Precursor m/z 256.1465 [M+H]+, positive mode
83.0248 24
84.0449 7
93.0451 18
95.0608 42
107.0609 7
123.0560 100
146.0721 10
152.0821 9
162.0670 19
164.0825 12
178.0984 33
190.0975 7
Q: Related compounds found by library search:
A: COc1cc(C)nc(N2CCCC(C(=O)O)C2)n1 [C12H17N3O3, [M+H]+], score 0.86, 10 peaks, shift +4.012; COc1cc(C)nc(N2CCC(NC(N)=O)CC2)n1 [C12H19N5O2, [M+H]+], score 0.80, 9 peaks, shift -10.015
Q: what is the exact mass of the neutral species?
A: 255.1383
Q: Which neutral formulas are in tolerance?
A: C9H19F2N3O3 (-0.9 ppm), C14H22ClNO (+0.9 ppm), C12H18FN3O2 (+3.6 ppm), C12H21N3OS (-5.1 ppm), C7H19ClFN7 (+7.0 ppm); 10 CHNOPSFCl formulas within 10 ppm
Q: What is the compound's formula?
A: C12H18FN3O2
Q: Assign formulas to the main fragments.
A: 190.0975 C10H12N3O+; 152.0821 C7H10N3O+; 107.0609 C6H7N2+; 95.0608 C5H7N2+; 93.0451 C5H5N2+; 84.0449 C4H6NO+
Q: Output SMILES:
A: C1CN(c2nc(C)cc(OC)n2)CC(F)(CO)C1
Q: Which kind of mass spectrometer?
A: Bruker timsTOF Pro 2
Q: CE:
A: 60 eV
Q: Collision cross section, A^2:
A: 150.9
